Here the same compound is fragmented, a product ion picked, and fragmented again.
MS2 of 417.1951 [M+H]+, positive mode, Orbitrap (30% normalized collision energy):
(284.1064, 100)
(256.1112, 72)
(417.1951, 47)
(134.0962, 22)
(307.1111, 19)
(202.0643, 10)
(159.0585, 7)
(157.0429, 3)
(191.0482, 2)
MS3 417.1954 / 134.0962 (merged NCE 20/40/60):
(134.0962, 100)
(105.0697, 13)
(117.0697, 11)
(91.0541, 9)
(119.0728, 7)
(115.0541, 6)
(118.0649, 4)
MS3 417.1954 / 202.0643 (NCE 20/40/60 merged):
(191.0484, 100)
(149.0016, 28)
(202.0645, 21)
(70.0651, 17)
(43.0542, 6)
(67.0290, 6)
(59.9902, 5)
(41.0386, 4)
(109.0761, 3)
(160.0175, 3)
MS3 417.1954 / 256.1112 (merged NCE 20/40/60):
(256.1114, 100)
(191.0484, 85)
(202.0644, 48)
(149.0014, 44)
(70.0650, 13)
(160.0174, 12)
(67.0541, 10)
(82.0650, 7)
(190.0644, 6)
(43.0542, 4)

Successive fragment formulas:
C21H29N4O3S+, minus C12H17N3O3S gives C9H12N+
C21H29N4O3S+, minus C14H17NO gives C7H12N3O2S+
C21H29N4O3S+, minus C10H11NO gives C11H18N3O2S+
FORMULA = C21H28N4O3S
NAME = 2-(1-{[1-(PROPAN-2-YL)-1H-IMIDAZOL-4-YL]SULFONYL}PIPERIDINE-4-CARBONYL)-1,2,3,4-TETRAHYDROISOQUINOLINE
SMILES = CC(C)n1cnc(S(=O)(=O)N2CCC(C(=O)N3CCc4ccccc4C3)CC2)c1
